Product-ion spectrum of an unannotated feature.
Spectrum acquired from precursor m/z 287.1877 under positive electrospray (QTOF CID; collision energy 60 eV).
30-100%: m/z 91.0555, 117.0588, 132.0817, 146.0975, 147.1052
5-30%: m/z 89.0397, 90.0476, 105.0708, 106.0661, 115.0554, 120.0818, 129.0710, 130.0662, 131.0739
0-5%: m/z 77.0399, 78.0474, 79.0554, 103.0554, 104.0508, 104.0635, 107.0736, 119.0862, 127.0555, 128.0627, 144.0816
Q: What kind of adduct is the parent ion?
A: [M+H]+
Q: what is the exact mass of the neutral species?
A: 286.1794
Q: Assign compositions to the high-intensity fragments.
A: 147.1052 C10H13N+; 146.0975 C10H12N+; 132.0817 C9H10N+; 131.0739 C9H9N+; 91.0555 C7H7+
Q: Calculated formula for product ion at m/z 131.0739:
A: C9H9N+
Q: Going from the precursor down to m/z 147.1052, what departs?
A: C6H10N3O
Q: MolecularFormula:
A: C16H22N4O
Q: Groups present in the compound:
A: amide; aniline nitrogen; benzene ring; pyrazole
Q: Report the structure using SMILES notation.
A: CCC(Nc1cccc(Cn2nc(C)cc2C)c1)C(N)=O
